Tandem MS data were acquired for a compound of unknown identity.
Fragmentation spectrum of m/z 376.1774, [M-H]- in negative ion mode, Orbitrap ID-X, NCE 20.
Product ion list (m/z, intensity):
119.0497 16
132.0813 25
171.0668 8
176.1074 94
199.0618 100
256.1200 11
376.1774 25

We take [M-H]-, so the intact neutral weighs 376.1774 + 1.0073 = 377.1847 Da.
Entry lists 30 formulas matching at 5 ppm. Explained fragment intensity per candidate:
C17H28FNO7 -0.8 ppm, 100%
C21H23N5O2 -1.3 ppm, 100%
C18H24FN5O3 -4.4 ppm, 100%
Coverage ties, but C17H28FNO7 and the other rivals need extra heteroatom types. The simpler C21H23N5O2 is right (-1.3 ppm; RDBE 13).
Identify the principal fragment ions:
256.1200 C13H14N5O-, loss of C8H8O
199.0618 C10H7N4O-, loss of C11H15NO
176.1074 C11H14NO-, loss of C10H8N4O
171.0668 C9H7N4-, loss of C12H15NO2
132.0813 C9H10N-, loss of C12H12N4O2
119.0497 C8H7O-, loss of C13H15N5O
Candidate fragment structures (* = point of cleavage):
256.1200 *C(C)CN(*)C(=O)NCc1ccc(-n2ccnc2)nc1
199.0618 *C(=O)NCc1ccc(-n2ccnc2)nc1
176.1074 *N1CC(C)OC(c2ccccc2)C1
171.0668 *NCc1ccc(-n2ccnc2)nc1
This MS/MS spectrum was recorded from CC1CN(C(=O)NCc2ccc(-n3ccnc3)nc2)CC(c2ccccc2)O1, which has the formula C21H23N5O2.
